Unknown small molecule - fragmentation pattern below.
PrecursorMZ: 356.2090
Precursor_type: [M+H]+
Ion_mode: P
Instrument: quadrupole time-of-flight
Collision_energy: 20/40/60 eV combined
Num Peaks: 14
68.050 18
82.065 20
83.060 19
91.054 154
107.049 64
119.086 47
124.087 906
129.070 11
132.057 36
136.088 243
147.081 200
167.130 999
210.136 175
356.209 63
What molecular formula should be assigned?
C19H25N5O2
Structure, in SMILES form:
CN(Cc1nnc(C2CC2)n1C)C(=O)NC1CCCOc2ccccc21
